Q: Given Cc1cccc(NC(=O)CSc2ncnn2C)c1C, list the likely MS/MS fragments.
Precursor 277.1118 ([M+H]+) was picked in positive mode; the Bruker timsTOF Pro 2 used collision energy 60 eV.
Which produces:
84.056 [100] = C3H6N3+
128.028 [24] = C4H6N3S+
105.070 [21] = C8H9+
117.058 [17] = C8H7N+
132.081 [11] = C9H10N+
91.055 [11] = C7H7+
118.065 [11] = C8H8N+
77.039 [10] = C6H5+
79.055 [9]
144.081 [8] = C10H10N+
106.069 [7]
130.066 [7] = C9H8N+
119.073 [7] = C8H9N+
103.055 [6] = C8H7+
160.076 [6] = C10H10NO+
134.097 [5] = C9H12N+
